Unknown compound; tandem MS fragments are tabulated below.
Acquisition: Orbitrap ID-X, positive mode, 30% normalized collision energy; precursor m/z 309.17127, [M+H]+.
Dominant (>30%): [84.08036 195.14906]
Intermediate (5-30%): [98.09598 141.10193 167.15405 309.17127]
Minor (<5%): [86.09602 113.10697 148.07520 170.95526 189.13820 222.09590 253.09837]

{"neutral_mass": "308.1649", "precursor_ion": "C15H22FN4O2+", "fragments": "195.14906 C11H19N2O+; 167.15405 C10H19N2+; 141.10193 C7H13N2O+; 98.09598 C6H12N+; 84.08036 C5H10N+", "diagnostic_ions": "84.08036 = tetrahydropyridinium (piperidine type)", "formula": "C15H21FN4O2", "rdbe": "7", "smiles": "O=C1NCCCCC1N1CCC(Oc2ncc(F)cn2)CC1"}
